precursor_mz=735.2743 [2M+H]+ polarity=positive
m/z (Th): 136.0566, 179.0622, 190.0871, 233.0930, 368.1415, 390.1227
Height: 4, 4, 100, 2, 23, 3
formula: C20H18FN3O3
precursor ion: C40H37F2N6O6+
groups: amide; carbamate; benzene ring; indole; aryl fluoride
name: 5-fluoro-N-{1-[3-(2-oxo-1,3-oxazolidin-3-yl)phenyl]ethyl}-1H-indole-2-carboxamide
smiles: CC(NC(=O)c1cc2cc(F)ccc2[nH]1)c1cccc(N2CCOC2=O)c1
instrument: Bruker timsTOF Pro 2
collision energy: 40 eV
ccs: 252.2
